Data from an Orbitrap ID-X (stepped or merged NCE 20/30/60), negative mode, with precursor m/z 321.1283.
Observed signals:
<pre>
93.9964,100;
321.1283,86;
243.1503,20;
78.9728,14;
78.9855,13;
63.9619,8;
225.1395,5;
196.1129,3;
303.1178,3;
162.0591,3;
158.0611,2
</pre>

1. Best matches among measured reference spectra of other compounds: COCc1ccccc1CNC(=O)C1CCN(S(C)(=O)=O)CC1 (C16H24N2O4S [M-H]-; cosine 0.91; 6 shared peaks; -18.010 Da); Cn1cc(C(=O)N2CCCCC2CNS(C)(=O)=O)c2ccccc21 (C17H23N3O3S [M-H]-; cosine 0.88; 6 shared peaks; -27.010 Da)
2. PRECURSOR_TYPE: [M-H]-
3. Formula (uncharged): C16H22N2O3S
4. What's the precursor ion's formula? C16H21N2O3S-
5. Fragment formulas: 243.1503 C15H19N2O-, 93.9964 CH4NO2S-, 78.9728 HNO2S-
6. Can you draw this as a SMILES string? CS(=O)(=O)N1CCC(C(=O)NC2(c3ccccc3)CC2)CC1
